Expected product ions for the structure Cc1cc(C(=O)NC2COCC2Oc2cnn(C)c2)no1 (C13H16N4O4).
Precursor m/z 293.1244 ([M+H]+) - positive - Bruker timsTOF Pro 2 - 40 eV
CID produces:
94.066:18 99.056:17 110.024:100 111.056:51 137.071:15 149.071:13 167.082:20 179.083:10
Ion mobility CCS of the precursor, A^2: 165.4
